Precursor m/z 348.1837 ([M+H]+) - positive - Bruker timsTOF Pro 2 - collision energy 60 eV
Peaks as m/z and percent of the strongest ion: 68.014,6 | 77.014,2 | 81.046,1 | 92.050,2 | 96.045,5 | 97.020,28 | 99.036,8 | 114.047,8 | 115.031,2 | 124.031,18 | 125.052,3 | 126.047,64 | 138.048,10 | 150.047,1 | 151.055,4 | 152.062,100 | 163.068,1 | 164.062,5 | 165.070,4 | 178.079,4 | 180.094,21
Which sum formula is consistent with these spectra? C17H22FN5O2. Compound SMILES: CCc1noc(C)c1C(=O)N(C)C1CCCN(c2ncc(F)cn2)C1.
